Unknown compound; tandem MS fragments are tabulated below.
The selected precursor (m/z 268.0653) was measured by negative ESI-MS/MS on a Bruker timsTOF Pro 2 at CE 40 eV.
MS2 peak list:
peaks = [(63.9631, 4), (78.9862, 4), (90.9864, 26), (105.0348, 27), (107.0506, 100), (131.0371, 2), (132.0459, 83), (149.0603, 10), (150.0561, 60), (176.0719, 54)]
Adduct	[M-H]-
Neutral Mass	269.0722
Precursor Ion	C12H14NO4S-
Formula	C12H15NO4S
Groups	amide, phenol, benzene ring
Smiles	c1cc(C)cc(C(=O)N2CCS(=O)(=O)CC2)c1O
